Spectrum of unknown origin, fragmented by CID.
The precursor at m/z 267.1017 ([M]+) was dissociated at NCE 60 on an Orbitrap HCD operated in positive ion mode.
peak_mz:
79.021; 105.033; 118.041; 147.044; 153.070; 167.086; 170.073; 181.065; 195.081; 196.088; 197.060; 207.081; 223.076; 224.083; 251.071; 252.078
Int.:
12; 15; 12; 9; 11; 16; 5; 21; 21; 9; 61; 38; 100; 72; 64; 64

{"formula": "C17H15O3+", "smiles": "COc1c(C)c(O)cc2[o+]c(-c3ccccc3)ccc12", "name": "Dracorhodin", "main_family": "Arecaceae"}
